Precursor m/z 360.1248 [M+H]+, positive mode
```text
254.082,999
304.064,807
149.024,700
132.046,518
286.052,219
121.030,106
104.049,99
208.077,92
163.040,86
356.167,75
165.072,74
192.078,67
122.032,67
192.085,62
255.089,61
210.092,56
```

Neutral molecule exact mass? 359.1191. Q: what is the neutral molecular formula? C19H21NO4S. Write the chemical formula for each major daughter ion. 304.064 C15H14NO4S+, 286.052 C15H12NO3S+, 254.082 C15H12NO3+, 208.077 C14H10NO+, 165.072 C10H13S+, 149.024 C8H5O3+, 121.030 C7H5O2+, 104.049 C7H6N+. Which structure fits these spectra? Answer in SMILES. CC(C)(C)S(=O)Cc1cccc(NC(=O)c2ccc(C(=O)O)cc2)c1. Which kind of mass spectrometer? Bruker timsTOF Pro 2. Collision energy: 20/40/60 eV combined. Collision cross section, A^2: 187.2.
